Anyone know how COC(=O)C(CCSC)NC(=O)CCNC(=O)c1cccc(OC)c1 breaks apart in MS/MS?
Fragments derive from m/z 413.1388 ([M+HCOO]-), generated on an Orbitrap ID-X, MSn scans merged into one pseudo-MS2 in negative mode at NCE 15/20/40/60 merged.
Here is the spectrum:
41.9981; 19
44.9976; 18
46.9957; 38
124.0397; 3
150.0553; 61
172.0430; 4
184.0427; 40
243.1126; 4
287.1021; 4
335.1049; 100
367.1311; 11
